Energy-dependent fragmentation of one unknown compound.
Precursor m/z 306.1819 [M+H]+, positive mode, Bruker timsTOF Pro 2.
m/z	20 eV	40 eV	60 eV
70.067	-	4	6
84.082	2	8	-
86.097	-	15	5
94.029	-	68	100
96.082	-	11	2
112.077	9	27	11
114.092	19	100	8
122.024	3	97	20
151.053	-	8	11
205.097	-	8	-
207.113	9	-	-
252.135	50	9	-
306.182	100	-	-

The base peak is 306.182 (C16H24N3O3+) when the collision energy is low and 94.029 (C5H4NO+) when it is high.
Q: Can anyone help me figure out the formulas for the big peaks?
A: 252.135 C12H18N3O3+; 122.024 C6H4NO2+; 114.092 C6H12NO+; 112.077 C6H10NO+; 96.082 C6H10N+; 94.029 C5H4NO+; 86.097 C5H12N+
Q: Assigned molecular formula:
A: C16H23N3O3
Q: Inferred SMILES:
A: CN1CCOC(CN(CC2CC2)C(=O)c2cncc(O)c2)C1
